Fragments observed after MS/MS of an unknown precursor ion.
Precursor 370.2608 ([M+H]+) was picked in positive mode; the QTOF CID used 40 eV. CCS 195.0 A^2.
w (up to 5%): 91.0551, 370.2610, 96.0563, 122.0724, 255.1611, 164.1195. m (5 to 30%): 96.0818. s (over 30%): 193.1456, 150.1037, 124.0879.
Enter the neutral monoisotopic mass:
369.2529
What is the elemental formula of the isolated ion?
C21H32N5O+
Peak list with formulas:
193.1456 C10H17N4+; 150.1037 C8H12N3+; 124.0879 C6H10N3+; 96.0818 C6H10N+
Fragment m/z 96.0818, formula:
C6H10N+
What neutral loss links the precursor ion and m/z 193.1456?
C11H15NO
Which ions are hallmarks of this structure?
91.0551 = benzyl/tropylium
Which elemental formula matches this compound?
C21H31N5O
Rings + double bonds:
9
Notes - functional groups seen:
amide, tertiary amine, benzene ring, piperidine
What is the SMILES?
CCn1cnnc1C1CCCN(CC(=O)N(Cc2ccccc2)C(C)C)C1
